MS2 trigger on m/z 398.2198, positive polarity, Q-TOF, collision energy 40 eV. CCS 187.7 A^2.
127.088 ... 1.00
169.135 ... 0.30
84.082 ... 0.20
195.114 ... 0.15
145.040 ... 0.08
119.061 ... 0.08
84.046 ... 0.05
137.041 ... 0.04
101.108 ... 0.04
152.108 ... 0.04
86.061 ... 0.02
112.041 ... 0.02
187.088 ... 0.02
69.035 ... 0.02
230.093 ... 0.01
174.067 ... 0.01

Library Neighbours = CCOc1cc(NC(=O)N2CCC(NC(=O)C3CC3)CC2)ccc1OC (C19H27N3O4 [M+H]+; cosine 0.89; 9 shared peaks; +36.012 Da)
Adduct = [M+H]+
Formula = C21H27N5O3
Fragments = 195.114 C10H15N2O2+, 169.135 C9H17N2O+, 145.040 C8H5N2O+, 127.088 C6H11N2O+, 84.082 C5H10N+
Groups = amide, urea, benzene ring, piperidine
Smiles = CC(CNC(=O)N1CCC(NC(=O)C2CC2)CC1)c1nc(-c2ccccc2)no1
